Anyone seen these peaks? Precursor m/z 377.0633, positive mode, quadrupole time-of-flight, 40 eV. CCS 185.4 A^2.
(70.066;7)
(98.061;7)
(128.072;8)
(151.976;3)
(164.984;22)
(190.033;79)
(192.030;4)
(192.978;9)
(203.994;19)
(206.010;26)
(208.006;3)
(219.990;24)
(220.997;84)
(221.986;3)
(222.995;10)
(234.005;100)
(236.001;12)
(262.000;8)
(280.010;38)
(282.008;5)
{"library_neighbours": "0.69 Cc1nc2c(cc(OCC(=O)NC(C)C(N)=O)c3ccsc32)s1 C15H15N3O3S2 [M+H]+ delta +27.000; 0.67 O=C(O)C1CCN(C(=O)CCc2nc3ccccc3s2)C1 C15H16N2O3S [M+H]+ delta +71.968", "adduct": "[M+H]+", "neutral_mass": "376.0551", "candidate_formulas": "C18H12N6S2 (-1.2 ppm), C17H16N2O4S2 (+2.3 ppm), C16H21ClO4S2 (-2.5 ppm), C12H16F3O8P (+6.7 ppm), C20H10F2N4S (-9.0 ppm); 190 CHNOPSFCl formulas within 10 ppm", "formula": "C17H16N2O4S2", "fragments": "280.010 C12H10NO3S2+, 262.000 C12H8NO2S2+, 234.005 C11H8NOS2+, 220.997 C10H7NOS2+, 219.990 C10H6NOS2+, 206.010 C10H8NS2+, 203.994 C10H6NS2+, 128.072 C6H10NO2+", "rdbe": "11", "groups": "ester, amide, benzene ring, thiophene, thiazole", "smiles": "Cc1nc2c(cc(OCC(=O)OCC(=O)NC3CC3)c3ccsc32)s1"}
